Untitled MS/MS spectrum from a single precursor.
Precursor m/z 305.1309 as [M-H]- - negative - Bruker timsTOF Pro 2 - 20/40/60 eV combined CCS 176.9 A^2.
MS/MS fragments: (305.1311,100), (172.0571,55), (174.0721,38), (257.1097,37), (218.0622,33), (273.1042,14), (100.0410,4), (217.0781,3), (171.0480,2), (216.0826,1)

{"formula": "C16H19FN2O3", "groups": "amide, alcohol, benzene ring, aryl fluoride", "smiles": "Cn1c(C(=O)NC(C)(CO)CO)ccc1-c1ccc(F)cc1", "name": "N-(1,3-dihydroxy-2-methylpropan-2-yl)-5-(4-fluorophenyl)-1-methyl-1H-pyrrole-2-carboxamide"}
